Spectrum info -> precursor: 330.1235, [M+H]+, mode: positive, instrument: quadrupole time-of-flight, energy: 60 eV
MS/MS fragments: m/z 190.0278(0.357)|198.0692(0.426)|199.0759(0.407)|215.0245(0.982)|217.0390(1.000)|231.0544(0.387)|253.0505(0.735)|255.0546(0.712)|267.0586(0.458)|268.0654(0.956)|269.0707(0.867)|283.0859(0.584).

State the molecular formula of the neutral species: C15H15F4N3O. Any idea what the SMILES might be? N#Cc1cc(F)c(C(F)(F)F)cc1N1CCCC(CC(N)=O)C1.
